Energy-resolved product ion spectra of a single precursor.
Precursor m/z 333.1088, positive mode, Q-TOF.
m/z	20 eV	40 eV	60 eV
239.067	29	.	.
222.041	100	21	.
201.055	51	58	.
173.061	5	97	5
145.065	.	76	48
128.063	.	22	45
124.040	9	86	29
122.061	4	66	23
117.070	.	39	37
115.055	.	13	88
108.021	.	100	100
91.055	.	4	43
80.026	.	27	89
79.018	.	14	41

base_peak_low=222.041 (C10H8NO5+); base_peak_high=108.021 (C6H4O2+)
1. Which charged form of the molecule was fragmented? [M+H]+
2. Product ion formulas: 239.067 C10H11N2O5+, 222.041 C10H8NO5+, 201.055 C12H9O3+, 173.061 C11H9O2+, 145.065 C10H9O+, 128.063 C10H8+, 124.040 C6H6NO2+, 108.021 C6H4O2+
3. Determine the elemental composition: C16H16N2O6
4. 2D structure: C(=O)(O)C(CC(N)=O)NC(=O)c1ccc(COc2ccccc2)o1
5. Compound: 3-carbamoyl-2-{[5-(phenoxymethyl)furan-2-yl]formamido}propanoic acid
